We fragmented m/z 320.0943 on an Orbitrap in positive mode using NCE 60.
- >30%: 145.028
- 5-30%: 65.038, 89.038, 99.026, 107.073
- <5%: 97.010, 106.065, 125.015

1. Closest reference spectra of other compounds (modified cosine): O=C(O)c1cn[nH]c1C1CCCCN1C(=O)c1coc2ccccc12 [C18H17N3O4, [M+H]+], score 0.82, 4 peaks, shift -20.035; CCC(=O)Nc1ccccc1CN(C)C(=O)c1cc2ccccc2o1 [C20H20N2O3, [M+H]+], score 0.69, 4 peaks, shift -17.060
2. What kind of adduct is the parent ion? [M+H]+
3. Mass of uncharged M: 319.0878
4. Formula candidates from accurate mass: C16H17NO4S (-2.5 ppm), C8H19ClFN5O3S (-3.4 ppm), C10H22ClNO6S (+4.3 ppm); 30 CHNOPSFCl formulas within 5 ppm
5. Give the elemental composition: C16H17NO4S
6. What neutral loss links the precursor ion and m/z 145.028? C7H13NO2S
7. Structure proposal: c1c(C(=O)N2CCC(SCC(=O)OC)C2)oc2ccccc12
